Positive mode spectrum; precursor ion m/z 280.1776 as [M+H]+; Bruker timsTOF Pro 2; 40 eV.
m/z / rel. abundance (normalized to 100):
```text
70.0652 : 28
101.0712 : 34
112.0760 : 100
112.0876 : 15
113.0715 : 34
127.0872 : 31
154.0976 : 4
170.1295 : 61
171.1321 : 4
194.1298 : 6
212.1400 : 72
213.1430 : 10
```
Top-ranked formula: C13H21N5O2. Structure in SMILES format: CC(=O)N1CCN(C(=O)NC(C)Cn2ccnc2)CC1.
